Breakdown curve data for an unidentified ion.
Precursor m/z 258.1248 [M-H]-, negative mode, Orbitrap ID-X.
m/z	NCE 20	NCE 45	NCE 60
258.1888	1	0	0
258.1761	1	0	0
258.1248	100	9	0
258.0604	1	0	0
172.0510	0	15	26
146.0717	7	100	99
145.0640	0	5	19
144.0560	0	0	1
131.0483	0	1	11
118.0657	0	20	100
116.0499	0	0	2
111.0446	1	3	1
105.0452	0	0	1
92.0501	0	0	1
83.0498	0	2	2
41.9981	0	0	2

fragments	172.0510 C9H6N3O-; 146.0717 C8H8N3-; 145.0640 C8H7N3-; 131.0483 C7H5N3-
formula	C14H17N3O2
smiles	Cc1[nH]nc2cc(NC(=O)C3CCOCC3)ccc12
